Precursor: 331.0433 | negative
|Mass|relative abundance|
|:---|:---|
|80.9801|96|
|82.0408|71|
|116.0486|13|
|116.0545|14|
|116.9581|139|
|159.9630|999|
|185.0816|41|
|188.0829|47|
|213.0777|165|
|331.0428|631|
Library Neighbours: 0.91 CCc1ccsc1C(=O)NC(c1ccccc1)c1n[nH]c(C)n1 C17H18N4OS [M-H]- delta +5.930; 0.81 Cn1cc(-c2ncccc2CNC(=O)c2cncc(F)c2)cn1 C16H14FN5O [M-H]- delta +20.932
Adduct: [M-H]-
Candidate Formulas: C20H12O3S (-0.4 ppm), C15H13ClN4OS (+2.2 ppm), C9H14F2N2O7S (+4.8 ppm); 103 CHNOPSFCl formulas within 10 ppm
Formula: C15H13ClN4OS
Smiles: Cc1nc(C(NC(=O)c2ccc(Cl)s2)c2ccccc2)n[nH]1
Instrument: Bruker timsTOF Pro 2
Collision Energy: stepped 20/40/60 eV
Ccs: 179.7
